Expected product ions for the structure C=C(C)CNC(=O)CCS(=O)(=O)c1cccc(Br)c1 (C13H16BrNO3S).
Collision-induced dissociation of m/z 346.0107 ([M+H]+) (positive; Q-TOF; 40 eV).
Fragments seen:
STRONG (above 30% of base peak): [202.917 [C6H4BrOS+]]
MEDIUM (5-30%): [72.082 [C4H10N+] 96.004 [C5H4S+] 126.092 [C7H12NO+] 174.922 [C5H4BrS+]]
WEAK (below 5%): [158.945]
Ion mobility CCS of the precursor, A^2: 173.5
